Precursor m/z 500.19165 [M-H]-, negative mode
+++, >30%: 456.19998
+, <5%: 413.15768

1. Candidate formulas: C25H26F3N5O3 (+0.3 ppm), C14H35Cl2F2N9O2S (+1.9 ppm), C28H34ClFNO2P (-2.1 ppm); 138 CHNOPSFCl formulas within 5 ppm
2. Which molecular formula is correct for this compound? C25H26F3N5O3
3. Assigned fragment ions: 456.19998 C24H25F3N5O-
4. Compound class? Anilides
5. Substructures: carboxylic acid; amide; benzene ring; pyrimidine; trifluoromethyl
6. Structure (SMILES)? CN(C)c1nc(Cc2ccc(NC(=O)c3ccc(C(F)(F)F)cc3)cc2)nc(N(C)C)c1CC(=O)O
7. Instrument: Orbitrap ID-X
8. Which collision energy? NCE 20%
